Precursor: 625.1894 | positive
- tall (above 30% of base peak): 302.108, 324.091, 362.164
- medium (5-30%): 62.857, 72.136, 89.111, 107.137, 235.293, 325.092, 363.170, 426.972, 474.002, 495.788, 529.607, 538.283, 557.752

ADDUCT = [2M+Na]+
FORMULA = C14H15N5OS
SMILES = CN(Cc1ccc(S(C)=O)cc1)c1ncnc2nc[nH]c12
INSTRUMENT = Bruker timsTOF Pro 2
COLLISION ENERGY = 20 eV
CCS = 280.4
